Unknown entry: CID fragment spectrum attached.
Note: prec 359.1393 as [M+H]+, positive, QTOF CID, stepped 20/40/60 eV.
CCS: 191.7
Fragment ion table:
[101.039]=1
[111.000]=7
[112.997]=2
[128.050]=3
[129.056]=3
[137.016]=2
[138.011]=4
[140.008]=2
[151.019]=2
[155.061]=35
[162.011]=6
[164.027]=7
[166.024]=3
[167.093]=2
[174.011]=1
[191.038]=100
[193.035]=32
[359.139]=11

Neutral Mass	358.1309
Formula	C17H19ClN6O
Smiles	Clc1ccc(-n2cc(CN3CC(OC)C(c4c[nH]nn4)C3)cn2)cc1
